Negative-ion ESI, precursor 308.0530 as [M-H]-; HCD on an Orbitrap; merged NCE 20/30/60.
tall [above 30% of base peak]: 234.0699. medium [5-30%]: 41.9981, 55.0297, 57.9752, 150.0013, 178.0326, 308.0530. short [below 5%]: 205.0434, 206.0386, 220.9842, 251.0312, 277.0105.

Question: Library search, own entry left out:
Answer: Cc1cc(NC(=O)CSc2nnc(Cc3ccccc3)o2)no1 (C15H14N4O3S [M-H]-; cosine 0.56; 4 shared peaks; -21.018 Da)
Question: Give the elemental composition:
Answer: C13H15N3O2S2
Question: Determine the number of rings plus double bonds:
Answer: 8
Question: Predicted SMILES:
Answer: CNC(=O)CSc1nc2sc3c(c2c(=O)[nH]1)CCCC3
